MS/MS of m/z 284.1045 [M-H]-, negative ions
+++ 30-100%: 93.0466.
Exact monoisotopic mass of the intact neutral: 285.1113
Which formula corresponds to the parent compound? C15H15N3O3
Precursor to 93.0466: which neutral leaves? C10H9NO3
Which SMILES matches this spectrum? O=C(NCc1ccc2c(c1)OCCO2)Nc1ccncc1
Q: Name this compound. 3-[(2,3-dihydro-1,4-benzodioxin-6-yl)methyl]-1-(pyridin-4-yl)urea
Instrument: Bruker timsTOF Pro 2
Energy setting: 40 eV
Collision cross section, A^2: 174.9
